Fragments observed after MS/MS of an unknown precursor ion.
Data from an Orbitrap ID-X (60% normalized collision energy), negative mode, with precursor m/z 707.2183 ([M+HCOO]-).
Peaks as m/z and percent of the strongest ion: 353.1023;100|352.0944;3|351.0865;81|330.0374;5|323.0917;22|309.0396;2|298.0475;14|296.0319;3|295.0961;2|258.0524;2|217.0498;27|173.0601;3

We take [M+HCOO]-, so the intact neutral weighs 707.2183 - 44.9982 = 662.2201 Da.
Filtering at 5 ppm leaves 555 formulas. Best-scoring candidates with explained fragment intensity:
C35H28F2N8O4 -0.1 ppm, 100%
C38H40Cl2O6 -0.1 ppm, 100%
C32H38O15 -1.5 ppm, 100%
Rather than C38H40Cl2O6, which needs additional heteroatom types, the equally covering C32H38O15 is selected (-1.5 ppm, RDBE 14).
Fragment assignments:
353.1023 C20H17O6-, loss of C13H22O11
351.0865 C20H15O6-, loss of C13H24O11
323.0917 C19H15O5-, loss of C14H24O12
Possible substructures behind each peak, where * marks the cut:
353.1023 *Oc1cc(O)c2c(=O)c(O*)c(-c3ccc(O)cc3)oc2c1CC=C(C)C
351.0865 *Oc1cc(O)c2c(=O)c(O*)c(-c3ccc(O)cc3)oc2c1CC=C(C)C
Name: Epimedoside A; Formula: C32H38O15; SMILES: CC(C)=CCc1c(OC2OC(CO)C(O)C(O)C2O)cc(O)c2c(=O)c(OC3OC(C)C(O)C(O)C3O)c(-c3ccc(O)cc3)oc12
NP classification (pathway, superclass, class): Shikimates and Phenylpropanoids > Flavonoids
Which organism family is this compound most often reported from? Berberidaceae
